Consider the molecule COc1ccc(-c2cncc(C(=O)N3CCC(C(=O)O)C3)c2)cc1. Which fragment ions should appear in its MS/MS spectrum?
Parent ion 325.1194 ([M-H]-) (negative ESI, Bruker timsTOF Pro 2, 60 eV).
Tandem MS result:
142.0430	999
168.0458	167
169.0540	250
